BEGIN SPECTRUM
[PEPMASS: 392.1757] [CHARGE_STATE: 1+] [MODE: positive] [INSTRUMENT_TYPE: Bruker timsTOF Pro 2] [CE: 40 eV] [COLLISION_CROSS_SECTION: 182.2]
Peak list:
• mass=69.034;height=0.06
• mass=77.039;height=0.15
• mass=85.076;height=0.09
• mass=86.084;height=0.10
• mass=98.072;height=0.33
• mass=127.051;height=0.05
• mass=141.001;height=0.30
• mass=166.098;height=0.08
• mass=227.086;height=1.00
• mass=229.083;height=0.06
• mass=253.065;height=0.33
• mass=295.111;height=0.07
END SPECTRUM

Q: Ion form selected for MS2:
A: [M+H]+
Q: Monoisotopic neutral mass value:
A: 391.1678
Q: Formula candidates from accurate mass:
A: C18H25N5O3S (+1.6 ppm), C13H20F3N9O2 (-2.0 ppm), C23H22FN3O2 (-3.0 ppm), C15H31F2NO4S2 (+5.5 ppm); 97 CHNOPSFCl formulas within 10 ppm
Q: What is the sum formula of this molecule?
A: C18H25N5O3S
Q: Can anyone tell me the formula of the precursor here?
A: C18H26N5O3S+
Q: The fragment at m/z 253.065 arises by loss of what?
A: C7H13N3
Q: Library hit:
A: 1-[4-(benzenesulfonyl)piperazin-1-yl]-3-(3,5-dimethyl-1H-1,2,4-triazol-1-yl)butan-1-one
Q: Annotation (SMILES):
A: Cc1nc(C)n(C(C)CC(=O)N2CCN(S(=O)(=O)c3ccccc3)CC2)n1
